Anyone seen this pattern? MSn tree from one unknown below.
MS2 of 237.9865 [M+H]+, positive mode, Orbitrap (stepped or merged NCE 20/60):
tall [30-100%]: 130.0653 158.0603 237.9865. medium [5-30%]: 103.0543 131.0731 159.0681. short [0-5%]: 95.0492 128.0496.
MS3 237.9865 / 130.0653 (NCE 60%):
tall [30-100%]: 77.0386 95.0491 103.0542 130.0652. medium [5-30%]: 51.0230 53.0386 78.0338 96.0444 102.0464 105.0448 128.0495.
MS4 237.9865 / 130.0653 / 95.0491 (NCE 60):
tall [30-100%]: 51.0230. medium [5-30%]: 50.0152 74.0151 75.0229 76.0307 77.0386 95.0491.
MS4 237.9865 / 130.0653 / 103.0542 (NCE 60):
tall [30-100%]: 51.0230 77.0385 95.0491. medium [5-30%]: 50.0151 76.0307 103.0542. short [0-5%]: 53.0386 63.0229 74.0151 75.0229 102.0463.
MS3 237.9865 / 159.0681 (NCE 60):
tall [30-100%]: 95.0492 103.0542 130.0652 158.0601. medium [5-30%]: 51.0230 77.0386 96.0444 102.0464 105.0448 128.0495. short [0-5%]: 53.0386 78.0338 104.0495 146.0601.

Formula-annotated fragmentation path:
C10H9BrNO+, minus CHBrO gives C9H8N+, minus CHN gives C8H7+
C10H9BrNO+, minus Br gives C10H9NO+
Formula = C10H8BrNO
Class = Organoheterocyclic compounds > Quinolines and derivatives > Haloquinolines
Smiles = Cc1cc(Br)c(O)c2ncccc12
Name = Tilbroquinol
